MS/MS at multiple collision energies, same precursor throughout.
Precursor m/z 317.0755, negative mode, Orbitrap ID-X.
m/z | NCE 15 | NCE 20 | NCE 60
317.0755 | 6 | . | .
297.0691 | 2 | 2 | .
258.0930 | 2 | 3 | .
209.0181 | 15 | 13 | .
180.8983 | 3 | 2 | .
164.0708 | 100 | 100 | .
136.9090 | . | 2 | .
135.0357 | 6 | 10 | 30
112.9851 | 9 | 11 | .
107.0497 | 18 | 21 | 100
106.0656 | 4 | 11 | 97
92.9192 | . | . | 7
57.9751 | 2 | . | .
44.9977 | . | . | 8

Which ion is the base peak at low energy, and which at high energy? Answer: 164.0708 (C9H10NO2-) and 107.0497 (C7H7O-), respectively.
{"adduct": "[M-H]-", "fragments": "164.0708 C9H10NO2-, 107.0497 C7H7O-, 106.0656 C7H8N-", "formula": "C16H15FN2O2S", "smiles": "c1(OCC(=O)NC(=S)Nc2ccccc2F)ccccc1C"}
